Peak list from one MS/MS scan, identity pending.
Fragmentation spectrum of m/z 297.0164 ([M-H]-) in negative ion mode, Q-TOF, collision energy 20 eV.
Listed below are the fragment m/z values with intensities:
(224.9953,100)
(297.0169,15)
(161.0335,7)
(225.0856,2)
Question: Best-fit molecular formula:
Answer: C9H9F3N2O4S
Question: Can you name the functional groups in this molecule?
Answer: carboxylic acid; sulfonamide; pyridine; trifluoromethyl
Question: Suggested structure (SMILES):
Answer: O=C(O)CCNS(=O)(=O)c1cccnc1C(F)(F)F
